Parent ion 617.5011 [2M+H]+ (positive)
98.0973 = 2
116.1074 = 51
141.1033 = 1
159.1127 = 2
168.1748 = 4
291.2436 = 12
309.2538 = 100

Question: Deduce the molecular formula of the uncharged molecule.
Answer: C18H32N2O2
Question: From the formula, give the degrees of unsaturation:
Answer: 4
Question: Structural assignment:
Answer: O=C(NCCC1CC(O)C1)NC1CCC2(CCCCC2)CC1
Question: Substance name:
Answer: 3-[2-(3-hydroxycyclobutyl)ethyl]-1-{spiro[5.5]undecan-3-yl}urea
Question: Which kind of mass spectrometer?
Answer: Bruker timsTOF Pro 2
Question: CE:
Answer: 40 eV
Question: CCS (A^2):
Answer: 273.5
